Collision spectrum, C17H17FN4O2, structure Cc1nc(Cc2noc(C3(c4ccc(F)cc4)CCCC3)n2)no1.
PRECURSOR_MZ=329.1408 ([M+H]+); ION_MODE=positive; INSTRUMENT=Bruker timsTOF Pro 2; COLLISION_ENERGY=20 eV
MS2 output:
mz: 109.045; intensity: 10
mz: 163.092; intensity: 100
mz: 167.057; intensity: 4
mz: 329.142; intensity: 83
CCS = 172.4
